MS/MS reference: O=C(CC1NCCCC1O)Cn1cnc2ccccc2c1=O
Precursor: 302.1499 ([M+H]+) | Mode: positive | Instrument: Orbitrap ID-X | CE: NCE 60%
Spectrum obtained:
large, >30%:
100.0752 [C5H10NO+],147.0548 [C8H7N2O+]
medium, 5-30%:
82.0647 [C5H8N+],95.0486 [C6H7O+],110.0959 [C7H12N+],120.0803 [C8H10N+],121.0643 [C8H9O+],138.0908 [C8H12NO+]
